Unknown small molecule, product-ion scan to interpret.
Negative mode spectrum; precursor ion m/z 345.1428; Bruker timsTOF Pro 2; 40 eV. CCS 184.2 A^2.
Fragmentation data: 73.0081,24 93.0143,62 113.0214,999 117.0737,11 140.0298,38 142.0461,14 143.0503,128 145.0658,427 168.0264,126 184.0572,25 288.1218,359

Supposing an [M-H]- ion, M works out to 345.1428 + 1.0073 = 346.1501 Da.
Formula: C19H20F2N2O2, +2.3 ppm, RDBE 10 (one of 66 candidates at 10 ppm).
Peak-by-peak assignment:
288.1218 C17H16F2NO-, loss of C2H3NO
168.0264 C8H4F2NO-, loss of C11H15NO
145.0658 C10H9O-, loss of C9H10F2N2O
143.0503 C10H7O-, loss of C9H12F2N2O
140.0298 C7H4F2N-, loss of C12H15NO2
113.0214 C6H3F2-, loss of C13H16N2O2
93.0143 C6H2F-, loss of C13H17FN2O2
Structure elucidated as CNC(=O)C(NC(=O)CCc1ccccc1C)c1ccc(F)c(F)c1; its formula is C19H20F2N2O2.
